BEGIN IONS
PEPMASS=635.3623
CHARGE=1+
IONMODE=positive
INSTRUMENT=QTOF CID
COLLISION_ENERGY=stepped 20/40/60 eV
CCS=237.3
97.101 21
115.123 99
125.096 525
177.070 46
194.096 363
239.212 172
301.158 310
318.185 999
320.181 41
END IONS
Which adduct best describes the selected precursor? [2M+H]+
Best-fit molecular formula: C14H27N3O3S
Top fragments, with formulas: 301.158 C14H25N2O3S+; 239.212 C14H27N2O+; 125.096 C8H13O+; 115.123 C6H15N2+
Degrees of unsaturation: 3
Which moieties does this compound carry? amide; sulfonamide; piperidine
Give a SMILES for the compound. CC1(C)C(C(=O)N2CCCC(CNS(N)(=O)=O)C2)C1(C)C
